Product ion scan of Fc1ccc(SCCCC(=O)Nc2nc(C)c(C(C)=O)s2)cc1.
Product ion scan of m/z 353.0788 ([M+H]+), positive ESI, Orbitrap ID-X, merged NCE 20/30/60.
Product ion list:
s over 30%: m/z 197.0431
m 5 to 30%: m/z 69.0334 115.0326 127.0014 141.0170 155.0325 157.0430 169.0481 225.0693 353.0792
w up to 5%: m/z 44.9794 73.0106 153.0171 167.0328 183.0226
